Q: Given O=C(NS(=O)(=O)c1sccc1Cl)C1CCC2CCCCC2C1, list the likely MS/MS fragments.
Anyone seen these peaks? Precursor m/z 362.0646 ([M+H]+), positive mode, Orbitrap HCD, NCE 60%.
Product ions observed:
Low (below 5%): 79.054 [C6H7+],180.917 [C4H2ClO2S2+],69.070 [C5H9+]
Mid (5-30%): 67.054 [C5H7+],97.028,137.132 [C10H17+]
High (above 30% of base peak): 81.069 [C6H9+],95.085 [C7H11+]
